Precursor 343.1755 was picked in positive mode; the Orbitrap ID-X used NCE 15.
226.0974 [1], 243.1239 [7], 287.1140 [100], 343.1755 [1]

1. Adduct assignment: [M+H]+
2. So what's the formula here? C18H22N4O3
3. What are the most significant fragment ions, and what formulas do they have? 287.1140 C14H15N4O3+; 243.1239 C13H15N4O+
4. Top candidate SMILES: CC(C)(C)OC(=O)N1CC(Cn2nc(-c3cccnc3)ccc2=O)C1
